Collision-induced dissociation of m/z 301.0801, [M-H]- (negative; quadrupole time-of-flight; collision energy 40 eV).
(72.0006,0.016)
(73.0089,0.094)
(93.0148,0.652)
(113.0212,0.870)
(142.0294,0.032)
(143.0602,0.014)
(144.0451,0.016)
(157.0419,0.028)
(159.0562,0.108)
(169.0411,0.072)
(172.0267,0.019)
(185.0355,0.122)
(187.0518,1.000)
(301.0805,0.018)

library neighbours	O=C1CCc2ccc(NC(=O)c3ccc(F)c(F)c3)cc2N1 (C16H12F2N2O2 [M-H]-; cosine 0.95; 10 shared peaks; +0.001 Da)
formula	C16H12F2N2O2
precursor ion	C16H11F2N2O2-
smiles	N1C(=O)CCc2cc(NC(=O)c3cc(F)cc(F)c3)ccc21
